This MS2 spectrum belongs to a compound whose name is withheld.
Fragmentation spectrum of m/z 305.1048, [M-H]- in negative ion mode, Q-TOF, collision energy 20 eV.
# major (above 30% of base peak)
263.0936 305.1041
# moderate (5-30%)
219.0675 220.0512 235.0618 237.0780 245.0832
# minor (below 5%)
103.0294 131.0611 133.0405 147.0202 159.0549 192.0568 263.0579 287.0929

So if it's [M-H]-, the molecule itself is 305.1048 + 1.0073 = 306.1121 Da.
Candidate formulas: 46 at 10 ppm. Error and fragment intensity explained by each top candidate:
C17H14N4O2 +1.3 ppm, 100%
C9H18N6O4S +3.4 ppm, 99%
C15H19N2O3P -4.1 ppm, 100%
Rather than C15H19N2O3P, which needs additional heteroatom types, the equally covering C17H14N4O2 is selected (+1.3 ppm, RDBE 13).
Reading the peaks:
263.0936 C15H11N4O-, loss of C2H2O
245.0832 C15H9N4-, loss of C2H4O2
237.0780 C13H9N4O-, loss of C4H4O
220.0512 C13H6N3O-, loss of C4H7NO
219.0675 C13H7N4-, loss of C4H6O2
Putative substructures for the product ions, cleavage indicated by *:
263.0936 *Nc1ccccc1N(C(=O)c1ccc(C#N)cn1)C(*)C
237.0780 *Nc1ccccc1N(*)C(=O)c1ccc(C#N)cn1
220.0512 *c1ccccc1N(*)C(=O)c1ccc(C#N)cn1
It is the C17H14N4O2 compound drawn as CC1CC(=O)Nc2ccccc2N1C(=O)c1ccc(C#N)cn1.
